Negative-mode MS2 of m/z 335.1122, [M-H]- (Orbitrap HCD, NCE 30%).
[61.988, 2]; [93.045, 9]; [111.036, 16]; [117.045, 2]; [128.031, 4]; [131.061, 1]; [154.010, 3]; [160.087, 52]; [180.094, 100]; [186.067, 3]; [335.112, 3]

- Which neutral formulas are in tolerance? C16H15F3N4O (-1.0 ppm), C15H22F2O4S (-3.6 ppm), C17H20O7 (-4.2 ppm); 34 CHNOPSFCl formulas within 5 ppm
- what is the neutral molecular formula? C16H15F3N4O
- Structure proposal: O=C(Nc1cc(F)cc(F)c1)N1CCN(c2ncccc2F)CC1
